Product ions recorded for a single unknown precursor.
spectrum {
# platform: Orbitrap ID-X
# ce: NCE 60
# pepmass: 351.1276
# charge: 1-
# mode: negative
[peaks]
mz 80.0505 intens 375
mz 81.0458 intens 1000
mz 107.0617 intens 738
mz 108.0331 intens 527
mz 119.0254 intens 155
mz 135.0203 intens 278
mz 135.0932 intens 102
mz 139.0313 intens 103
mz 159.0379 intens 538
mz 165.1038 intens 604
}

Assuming [M-H]-, subtracting the adduct gives 351.1276 + 1.0073 = 352.1349 Da for the neutral.
Of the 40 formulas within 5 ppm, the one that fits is C16H18F2N4O3 (+0.5 ppm, RDBE 9).
Main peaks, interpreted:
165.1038 C9H13N2O-, loss of C7H4F2N2O2
159.0379 C6H5F2N2O-, loss of C10H12N2O2
135.0203 C6H3N2O2-, loss of C10H14F2N2O
108.0331 C5H4N2O-, loss of C11H13F2N2O2
107.0617 C6H7N2-, loss of C10H10F2N2O3
81.0458 C4H5N2-, loss of C12H12F2N2O3
80.0505 C5H6N-, loss of C11H11F2N3O3
Taken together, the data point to Cc1c(C(=O)Nc2ccc(OC(F)F)nc2)cnn1C1CCOCC1 (C16H18F2N4O3).
